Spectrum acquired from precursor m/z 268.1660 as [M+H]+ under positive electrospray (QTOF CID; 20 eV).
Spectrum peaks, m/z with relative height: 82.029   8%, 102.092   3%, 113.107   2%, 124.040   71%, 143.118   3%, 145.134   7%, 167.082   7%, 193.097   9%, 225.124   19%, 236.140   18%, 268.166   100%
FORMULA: C13H21N3O3
SMILES: COCCN1CCN(C(=O)c2c(C)noc2C)CC1
NAME: 1-(3,5-dimethyl-1,2-oxazole-4-carbonyl)-4-(2-methoxyethyl)piperazine
